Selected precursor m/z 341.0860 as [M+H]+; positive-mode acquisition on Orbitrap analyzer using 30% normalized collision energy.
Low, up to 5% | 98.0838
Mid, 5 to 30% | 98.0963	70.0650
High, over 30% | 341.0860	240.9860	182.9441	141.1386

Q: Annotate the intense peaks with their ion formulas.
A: 240.9860 C10H10BrO2+; 182.9441 C7H4BrO+; 141.1386 C8H17N2+
Q: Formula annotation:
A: C15H21BrN2O2
Q: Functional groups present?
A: ester, tertiary amine, benzene ring, piperazine, aryl bromide
Q: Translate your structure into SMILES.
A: CC(CN1CCN(C)CC1)OC(=O)c1cccc(Br)c1
